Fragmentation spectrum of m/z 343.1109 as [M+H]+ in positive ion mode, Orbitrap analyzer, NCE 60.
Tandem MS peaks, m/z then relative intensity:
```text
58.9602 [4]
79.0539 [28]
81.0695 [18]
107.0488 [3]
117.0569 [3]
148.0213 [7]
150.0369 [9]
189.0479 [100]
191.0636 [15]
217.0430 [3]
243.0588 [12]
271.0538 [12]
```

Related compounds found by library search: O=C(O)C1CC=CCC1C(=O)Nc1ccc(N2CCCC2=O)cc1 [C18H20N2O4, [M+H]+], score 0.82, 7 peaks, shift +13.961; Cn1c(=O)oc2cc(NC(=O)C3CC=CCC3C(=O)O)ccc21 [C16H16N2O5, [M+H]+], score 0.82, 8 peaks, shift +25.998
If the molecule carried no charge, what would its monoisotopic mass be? 342.1038
Formulas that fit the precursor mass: C18H18N2O3S (-0.6 ppm), C14H21ClF2O5 (-2.7 ppm), C20H19ClO3 (+4.0 ppm), C13H13F3N6O2 (-4.6 ppm); 44 CHNOPSFCl formulas within 5 ppm
Formula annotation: C18H18N2O3S
Identify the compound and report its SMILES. Cc1nc(-c2ccc(NC(=O)C3CC=CCC3C(=O)O)cc2)cs1
